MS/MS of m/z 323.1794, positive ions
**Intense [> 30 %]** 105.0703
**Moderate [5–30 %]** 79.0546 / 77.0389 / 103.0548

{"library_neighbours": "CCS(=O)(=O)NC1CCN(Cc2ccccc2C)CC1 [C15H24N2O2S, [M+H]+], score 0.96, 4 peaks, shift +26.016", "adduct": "[M+H]+", "neutral_mass": "322.1715", "formula": "C17H26N2O2S", "precursor_ion": "C17H27N2O2S+", "rdbe": "6", "smiles": "Cc1cccc(CN2CCC(N3CCS(=O)(=O)CC3)CC2)c1", "instrument": "Bruker timsTOF Pro 2", "collision_energy": "60 eV", "ccs": "172.7"}
